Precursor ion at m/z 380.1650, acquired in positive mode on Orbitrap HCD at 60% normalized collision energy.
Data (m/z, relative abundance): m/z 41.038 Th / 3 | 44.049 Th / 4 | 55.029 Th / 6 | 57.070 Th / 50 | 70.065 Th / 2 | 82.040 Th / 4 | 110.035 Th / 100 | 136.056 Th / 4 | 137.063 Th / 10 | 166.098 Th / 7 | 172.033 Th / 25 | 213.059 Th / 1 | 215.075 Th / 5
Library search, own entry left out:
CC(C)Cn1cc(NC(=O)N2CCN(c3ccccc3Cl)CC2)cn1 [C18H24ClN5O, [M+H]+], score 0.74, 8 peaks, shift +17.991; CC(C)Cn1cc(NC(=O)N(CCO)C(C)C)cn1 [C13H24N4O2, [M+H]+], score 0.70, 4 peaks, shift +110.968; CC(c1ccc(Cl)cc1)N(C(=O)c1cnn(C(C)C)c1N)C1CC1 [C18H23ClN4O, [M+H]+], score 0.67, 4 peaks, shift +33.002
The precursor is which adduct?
[M+H]+
Molecular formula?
C18H23ClFN5O
Give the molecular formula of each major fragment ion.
172.033 C8H8ClFN+; 110.035 C4H4N3O+; 57.070 C4H9+
Is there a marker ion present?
57.070 = butyl cation
Give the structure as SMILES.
CC(C)Cn1cc(NC(=O)N2CCN(c3ccc(F)cc3Cl)CC2)cn1
